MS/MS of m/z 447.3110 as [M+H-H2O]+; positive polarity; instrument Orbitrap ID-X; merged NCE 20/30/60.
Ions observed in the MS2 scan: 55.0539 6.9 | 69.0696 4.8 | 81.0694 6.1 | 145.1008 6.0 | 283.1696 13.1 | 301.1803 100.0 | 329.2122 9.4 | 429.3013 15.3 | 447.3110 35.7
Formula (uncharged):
C27H44O6
Which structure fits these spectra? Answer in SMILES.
CC(C)CCC(O)C(C)(O)C1CCC2(O)C3=CC(=O)C4CC(O)C(O)CC4(C)C3CCC12C
Chemical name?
Ponasterone A
